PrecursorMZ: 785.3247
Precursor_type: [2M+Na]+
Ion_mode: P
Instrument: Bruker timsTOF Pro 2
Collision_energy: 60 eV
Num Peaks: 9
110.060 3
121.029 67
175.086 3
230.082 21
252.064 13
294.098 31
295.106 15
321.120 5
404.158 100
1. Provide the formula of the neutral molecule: C21H23N3O4
2. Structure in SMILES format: Cc1cc(C2CCCN2C(=O)c2ccc(OCc3c(C)noc3C)cc2)no1
3. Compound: 3-(1-{4-[(3,5-dimethyl-1,2-oxazol-4-yl)methoxy]benzoyl}pyrrolidin-2-yl)-5-methyl-1,2-oxazole
